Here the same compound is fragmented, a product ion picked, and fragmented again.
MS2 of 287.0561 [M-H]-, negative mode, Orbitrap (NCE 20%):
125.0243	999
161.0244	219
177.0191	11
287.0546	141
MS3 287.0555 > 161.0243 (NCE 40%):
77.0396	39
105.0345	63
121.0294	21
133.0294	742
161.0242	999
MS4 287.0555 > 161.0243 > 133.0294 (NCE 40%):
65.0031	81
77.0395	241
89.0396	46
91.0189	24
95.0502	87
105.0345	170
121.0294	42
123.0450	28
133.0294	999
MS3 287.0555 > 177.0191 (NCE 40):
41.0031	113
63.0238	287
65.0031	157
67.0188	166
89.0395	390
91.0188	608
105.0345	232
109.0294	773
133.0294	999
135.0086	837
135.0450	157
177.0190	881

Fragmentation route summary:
C15H11O6- -(C6H6O3)-> C9H5O3- -(CO)-> C8H5O2-
C15H11O6- -(C6H6O2)-> C9H5O4-
1. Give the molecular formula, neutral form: C15H12O6
2. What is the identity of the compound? 4H-1-Benzopyran-4-one, 2-(2,6-dihydroxyphenyl)-2,3-dihydro-5,7-dihydroxy-, (2S)-
3. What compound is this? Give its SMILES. c1ccc(O)c(C2CC(=O)c3c(O)cc(O)cc3O2)c1O
4. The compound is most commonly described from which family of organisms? Lamiaceae
